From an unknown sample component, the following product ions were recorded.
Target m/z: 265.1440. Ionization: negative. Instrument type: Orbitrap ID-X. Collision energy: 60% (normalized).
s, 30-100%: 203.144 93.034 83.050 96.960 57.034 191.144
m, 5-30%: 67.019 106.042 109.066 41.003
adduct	[M-H]-
fragments	203.144 C14H19O-, 191.144 C13H19O-, 109.066 C7H9O-, 106.042 C7H6O-, 93.034 C6H5O-, 83.050 C5H7O-, 67.019 C4H3O-, 57.034 C3H5O-
formula	C15H22O4
class	Lipids and lipid-like molecules > Prenol lipids > Terpene lactones
smiles	CC1=C2CC3(C)C(C)CCCC3C(O)C2(O)OC1=O
